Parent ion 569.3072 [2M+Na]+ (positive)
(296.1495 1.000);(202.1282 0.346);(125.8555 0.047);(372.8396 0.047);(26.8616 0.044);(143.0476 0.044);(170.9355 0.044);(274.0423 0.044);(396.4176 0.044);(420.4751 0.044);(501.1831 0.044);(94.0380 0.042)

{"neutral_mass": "273.1590", "formula": "C14H19N5O", "smiles": "Cc1cc(C)n(C2CCCN(C(=O)c3cc[nH]n3)C2)n1", "instrument": "Bruker timsTOF Pro 2", "collision_energy": "60 eV", "ccs": "229.7"}
